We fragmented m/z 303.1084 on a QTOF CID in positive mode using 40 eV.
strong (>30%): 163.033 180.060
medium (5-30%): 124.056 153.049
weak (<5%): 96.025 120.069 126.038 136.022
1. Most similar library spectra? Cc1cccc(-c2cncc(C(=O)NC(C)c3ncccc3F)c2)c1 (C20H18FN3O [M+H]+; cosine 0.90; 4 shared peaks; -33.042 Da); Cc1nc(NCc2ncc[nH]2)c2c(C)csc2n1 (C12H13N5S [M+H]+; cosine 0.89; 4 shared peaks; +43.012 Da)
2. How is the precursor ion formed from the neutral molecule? [M+H]+
3. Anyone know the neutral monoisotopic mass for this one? 302.1001
4. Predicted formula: C15H15FN4S
5. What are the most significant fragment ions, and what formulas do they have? 180.060 C8H10N3S+, 163.033 C8H7N2S+, 124.056 C7H7FN+
6. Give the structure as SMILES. Cc1sc2ncnc(NC(C)c3cncc(F)c3)c2c1C
